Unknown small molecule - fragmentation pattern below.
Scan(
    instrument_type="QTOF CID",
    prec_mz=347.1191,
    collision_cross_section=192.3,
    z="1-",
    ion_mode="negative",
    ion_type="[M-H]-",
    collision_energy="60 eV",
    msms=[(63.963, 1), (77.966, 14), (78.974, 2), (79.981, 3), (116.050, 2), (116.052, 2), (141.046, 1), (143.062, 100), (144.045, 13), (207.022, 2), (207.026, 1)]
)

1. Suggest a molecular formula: C16H20N4O3S
2. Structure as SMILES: CN1CCC(NC(=O)c2nccc3c(S(N)(=O)=O)cccc23)CC1
